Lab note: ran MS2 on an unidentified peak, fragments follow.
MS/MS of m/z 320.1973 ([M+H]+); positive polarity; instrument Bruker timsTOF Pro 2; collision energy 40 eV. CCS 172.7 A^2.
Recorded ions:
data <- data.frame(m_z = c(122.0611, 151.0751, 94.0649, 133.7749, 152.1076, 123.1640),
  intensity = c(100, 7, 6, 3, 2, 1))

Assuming [M+H]+, subtracting the adduct gives 320.1973 - 1.0073 = 319.1900 Da for the neutral.
10 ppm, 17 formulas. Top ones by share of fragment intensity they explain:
C10H25N9OS -0.8 ppm, 96%
C17H25N3O3 +1.4 ppm, 96%
C11H26N7O2P +4.6 ppm, 96%
C10H22FN9O2 +6.2 ppm, 96%
C13H21N9O +9.8 ppm, 96%
C17H25N3O3 and C13H21N9O explain the fragments about equally well. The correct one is C17H25N3O3 (+1.4 ppm, RDBE 7).
Interpreting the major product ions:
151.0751 C9H11O2+, loss of C8H15N3O
122.0611 C7H8NO+, loss of C10H18N2O2
94.0649 C6H8N+, loss of C11H18N2O3
Hence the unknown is Cc1ccc(C(=O)N2CCC(C3OCCC3C(N)=O)CC2)n1C, corresponding to C17H25N3O3.
